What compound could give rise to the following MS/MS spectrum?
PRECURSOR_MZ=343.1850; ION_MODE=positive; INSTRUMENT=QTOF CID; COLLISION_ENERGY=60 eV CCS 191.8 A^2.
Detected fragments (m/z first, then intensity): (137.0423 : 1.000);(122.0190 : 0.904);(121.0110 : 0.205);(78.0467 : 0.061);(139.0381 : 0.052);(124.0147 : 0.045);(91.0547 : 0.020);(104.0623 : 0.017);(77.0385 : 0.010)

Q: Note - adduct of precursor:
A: [M+H]+
Q: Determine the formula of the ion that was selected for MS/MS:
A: C20H27N2OS+
Q: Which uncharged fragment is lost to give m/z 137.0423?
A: C12H18N2O
Q: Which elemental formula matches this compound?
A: C20H26N2OS
Q: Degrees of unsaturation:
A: 9
Q: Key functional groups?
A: amide; tertiary amine; thioether; benzene ring
Q: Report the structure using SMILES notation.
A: CSc1ccc(CN(C)C(C)C(=O)NCc2ccc(C)cc2)cc1
Q: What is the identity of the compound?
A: 2-[methyl({[4-(methylsulfanyl)phenyl]methyl})amino]-N-[(4-methylphenyl)methyl]propanamide
